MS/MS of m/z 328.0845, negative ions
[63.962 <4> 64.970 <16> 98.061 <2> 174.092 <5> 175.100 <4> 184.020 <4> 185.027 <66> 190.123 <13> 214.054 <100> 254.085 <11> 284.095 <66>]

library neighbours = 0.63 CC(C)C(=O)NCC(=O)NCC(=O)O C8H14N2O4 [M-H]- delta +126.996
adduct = [M-H]-
candidate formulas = C9H13FN9O2P (+1.2 ppm), C18H19NOS2 (+2.9 ppm), C17H16ClN3O2 (-4.0 ppm), C13H12ClN9 (+4.1 ppm), C14H19NO6S (-4.7 ppm); 33 CHNOPSFCl formulas within 5 ppm
formula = C14H19NO6S
fragments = 284.095 C13H18NO4S-, 214.054 C9H12NO3S-, 185.027 C8H9O3S-
smiles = C(C(=O)O)c1cc(OC)ccc1S(=O)(=O)N(C)C1CCOC1
instrument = Orbitrap ID-X
collision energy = 20% (normalized)
